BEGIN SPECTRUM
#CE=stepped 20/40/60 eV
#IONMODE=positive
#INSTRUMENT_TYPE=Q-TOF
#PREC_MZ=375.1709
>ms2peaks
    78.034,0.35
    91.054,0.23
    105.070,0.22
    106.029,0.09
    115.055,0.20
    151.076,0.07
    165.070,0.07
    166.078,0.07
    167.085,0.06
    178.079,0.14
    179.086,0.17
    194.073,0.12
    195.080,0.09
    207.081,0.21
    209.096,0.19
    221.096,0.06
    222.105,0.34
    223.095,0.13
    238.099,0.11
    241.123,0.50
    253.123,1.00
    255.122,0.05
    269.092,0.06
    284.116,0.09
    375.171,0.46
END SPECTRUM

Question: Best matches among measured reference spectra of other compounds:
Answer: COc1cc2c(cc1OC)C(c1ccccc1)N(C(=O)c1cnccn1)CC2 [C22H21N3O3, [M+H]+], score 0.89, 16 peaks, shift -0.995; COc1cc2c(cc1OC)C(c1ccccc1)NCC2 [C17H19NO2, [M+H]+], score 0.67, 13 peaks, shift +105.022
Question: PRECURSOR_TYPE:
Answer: [M+H]+
Question: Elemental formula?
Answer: C23H22N2O3
Question: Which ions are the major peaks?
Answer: 253.123 C17H17O2+; 241.123 C16H17O2+; 222.105 C16H14O+; 91.054 C7H7+; 78.034 C5H4N+
Question: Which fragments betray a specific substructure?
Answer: 91.054 = benzyl/tropylium
Question: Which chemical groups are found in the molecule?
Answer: amide; methoxy; benzene ring; pyridine
Question: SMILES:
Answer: COc1cc2c(cc1OC)C(c1ccccc1)N(C(=O)c1ccccn1)CC2
Question: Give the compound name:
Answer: 6,7-dimethoxy-1-phenyl-2-(pyridine-2-carbonyl)-1,2,3,4-tetrahydroisoquinoline
